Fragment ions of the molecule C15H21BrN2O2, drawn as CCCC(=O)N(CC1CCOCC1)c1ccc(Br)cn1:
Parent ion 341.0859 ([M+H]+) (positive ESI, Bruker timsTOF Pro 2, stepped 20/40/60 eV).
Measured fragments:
- over 30%: 271.045
- 5 to 30%: 99.081,172.971,184.971
- up to 5%: 81.070,155.945,341.086
CCS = 174.6
